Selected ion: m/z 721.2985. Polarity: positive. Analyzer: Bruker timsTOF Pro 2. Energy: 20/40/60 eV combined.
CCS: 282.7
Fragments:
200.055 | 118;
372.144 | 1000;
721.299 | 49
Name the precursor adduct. [2M+Na]+
Formula: C19H19N5O2
Deduced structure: O1c2ccccc2C(NC(=O)c2nc3nccc(C)n3n2)CC12CCC2
